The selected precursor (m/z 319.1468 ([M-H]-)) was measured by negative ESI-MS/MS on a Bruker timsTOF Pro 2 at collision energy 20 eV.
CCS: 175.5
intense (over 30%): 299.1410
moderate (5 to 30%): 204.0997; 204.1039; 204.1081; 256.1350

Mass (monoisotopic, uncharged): 320.1536
Parent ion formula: C17H20FN2O3-
Annotate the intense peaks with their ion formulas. 299.1410 C17H19N2O3-
Propose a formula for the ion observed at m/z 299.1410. C17H19N2O3-
Losses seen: FH (hydrogen fluoride) to 299.1410
What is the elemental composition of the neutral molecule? C17H21FN2O3
What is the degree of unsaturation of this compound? 8
Functional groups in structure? amide; benzene ring; pyrrolidine
Annotation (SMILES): NC(=O)C1CC(F)CN1C(=O)c1cccc(OC2CCCC2)c1
